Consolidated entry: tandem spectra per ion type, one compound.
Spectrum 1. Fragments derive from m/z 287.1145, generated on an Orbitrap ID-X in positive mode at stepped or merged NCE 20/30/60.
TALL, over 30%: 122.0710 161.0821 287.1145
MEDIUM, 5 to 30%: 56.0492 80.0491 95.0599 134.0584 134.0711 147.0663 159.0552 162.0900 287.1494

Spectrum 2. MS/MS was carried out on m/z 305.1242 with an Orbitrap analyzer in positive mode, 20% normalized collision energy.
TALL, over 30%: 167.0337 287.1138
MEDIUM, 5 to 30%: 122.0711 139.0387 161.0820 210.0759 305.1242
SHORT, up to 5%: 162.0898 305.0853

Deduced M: 304.1178 from 287.1145 as [M+H-H2O]+; 304.1169 from 305.1242 as [M+H]+.
{"formula": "C14H16N4O4", "fragments": "from the [M+H]+ precursor, 287.1138 C14H15N4O3+; 210.0759 C10H12NO4+; 167.0337 C8H7O4+; 161.0820 C8H9N4+; 139.0387 C7H7O3+", "smiles": "O=c1cc(C)occ1OCC(=O)NCCNc1ncccn1"}
